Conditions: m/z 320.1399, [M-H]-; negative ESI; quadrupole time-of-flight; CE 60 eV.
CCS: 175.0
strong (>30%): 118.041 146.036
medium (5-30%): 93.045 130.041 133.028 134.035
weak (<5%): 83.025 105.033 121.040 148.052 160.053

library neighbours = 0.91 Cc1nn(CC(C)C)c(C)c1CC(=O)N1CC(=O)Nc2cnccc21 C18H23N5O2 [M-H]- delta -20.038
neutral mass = 321.1477
candidate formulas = C16H23ClF3N (+0.2 ppm), C19H19N3O2 (-1.7 ppm), C15H15N9 (+6.6 ppm); 33 CHNOPSFCl formulas within 10 ppm
formula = C19H19N3O2
precursor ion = C19H18N3O2-
rdbe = 12
smiles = O=C1CN(C(=O)CC2CC2Cc2ccccc2)c2ccncc2N1
